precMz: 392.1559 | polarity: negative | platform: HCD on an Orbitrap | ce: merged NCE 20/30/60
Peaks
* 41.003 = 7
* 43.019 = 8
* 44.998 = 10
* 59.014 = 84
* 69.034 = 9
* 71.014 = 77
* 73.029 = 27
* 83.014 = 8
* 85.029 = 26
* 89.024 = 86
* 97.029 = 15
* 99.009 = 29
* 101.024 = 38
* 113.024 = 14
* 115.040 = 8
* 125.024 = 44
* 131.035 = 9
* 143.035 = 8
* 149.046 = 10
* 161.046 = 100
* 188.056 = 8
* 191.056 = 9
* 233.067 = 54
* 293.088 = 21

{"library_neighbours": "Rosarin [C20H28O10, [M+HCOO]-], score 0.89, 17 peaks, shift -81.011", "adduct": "[M-H]-", "neutral_mass": "393.1635", "formula": "C16H27NO10", "diagnostic_ions": "59.014 = acetate or sugar cross-ring ion", "class": "Organooxygen compounds / Carbohydrates and carbohydrate conjugates", "smiles": "CC(C)C(C#N)OC1OC(COC2OCC(O)(CO)C2O)C(O)C(O)C1O"}
